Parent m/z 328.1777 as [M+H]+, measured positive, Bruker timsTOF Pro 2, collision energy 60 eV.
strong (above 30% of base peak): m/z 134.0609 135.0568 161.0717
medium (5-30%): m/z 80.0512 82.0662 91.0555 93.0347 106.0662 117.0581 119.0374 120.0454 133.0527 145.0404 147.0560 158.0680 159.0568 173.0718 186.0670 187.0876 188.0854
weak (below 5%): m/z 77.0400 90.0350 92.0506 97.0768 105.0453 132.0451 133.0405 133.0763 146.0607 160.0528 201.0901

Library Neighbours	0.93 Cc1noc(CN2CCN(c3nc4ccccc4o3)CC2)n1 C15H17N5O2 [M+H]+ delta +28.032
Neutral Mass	327.1695
Formula	C17H21N5O2
Fragments	187.0876 C11H11N2O+; 173.0718 C10H9N2O+; 161.0717 C9H9N2O+; 147.0560 C8H7N2O+; 135.0568 C7H7N2O+; 120.0454 C7H6NO+; 82.0662 C5H8N+; 80.0512 C5H6N+
Rdbe	10
Smiles	CC(C)c1noc(CN2CCN(c3nc4ccccc4o3)CC2)n1
